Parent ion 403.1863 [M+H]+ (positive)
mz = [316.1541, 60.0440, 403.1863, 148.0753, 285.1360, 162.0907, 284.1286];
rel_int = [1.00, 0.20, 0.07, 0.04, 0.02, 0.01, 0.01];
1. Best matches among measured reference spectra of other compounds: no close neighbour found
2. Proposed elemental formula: C21H26N2O6
3. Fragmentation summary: 316.1541 C18H22NO4+; 148.0753 C9H10NO+; 60.0440 C2H6NO+
4. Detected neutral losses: C3H5NO2 (a serine residue) to 316.1541
5. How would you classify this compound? Stilbenes
6. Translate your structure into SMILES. COc1ccc(C=Cc2cc(OC)c(OC)c(OC)c2)cc1NC(=O)C(N)CO
7. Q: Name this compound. Ombrabulin
8. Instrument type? Orbitrap ID-X
9. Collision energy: NCE 20
